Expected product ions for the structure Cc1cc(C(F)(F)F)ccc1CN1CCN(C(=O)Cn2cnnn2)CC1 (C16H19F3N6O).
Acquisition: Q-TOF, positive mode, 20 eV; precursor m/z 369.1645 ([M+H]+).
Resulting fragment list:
strong (>30%): 173.058
medium (5-30%): 84.068 168.101 257.127 284.137 313.164 341.159 369.165
weak (<5%): 85.075 125.071 167.093 230.115 240.099 255.111 259.142 264.131 301.145
CCS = 182.1
